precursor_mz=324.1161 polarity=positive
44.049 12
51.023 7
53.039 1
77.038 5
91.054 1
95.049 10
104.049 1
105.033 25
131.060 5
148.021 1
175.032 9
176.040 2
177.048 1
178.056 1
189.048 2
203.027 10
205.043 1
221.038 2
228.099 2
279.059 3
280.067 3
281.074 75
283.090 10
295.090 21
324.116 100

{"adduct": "[M+H]+", "candidate_formulas": "C18H17N3OS (-1.3 ppm), C12H16F3N3O4 (-1.4 ppm), C11H14FN9S (+3.5 ppm); 26 CHNOPSFCl formulas within 5 ppm", "formula": "C18H17N3OS", "smiles": "CN1CCc2nc(SCC(=O)c3ccccc3)c(C#N)cc2C1", "instrument": "Orbitrap ID-X, MSn scans merged into one pseudo-MS2", "collision_energy": "merged NCE 20/40/45/60"}
